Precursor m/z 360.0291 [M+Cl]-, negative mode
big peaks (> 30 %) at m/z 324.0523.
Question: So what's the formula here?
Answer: C12H14F3NO4S
Question: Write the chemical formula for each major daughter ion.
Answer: 324.0523 C12H13F3NO4S-
Question: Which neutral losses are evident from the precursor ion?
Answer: ClH (hydrogen chloride) to 324.0523
Question: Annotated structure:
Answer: c1(S(=O)(=O)NCC2(O)CCOC2)ccc(C(F)(F)F)cc1
Question: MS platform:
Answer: Orbitrap ID-X
Question: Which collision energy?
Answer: 20% (normalized)
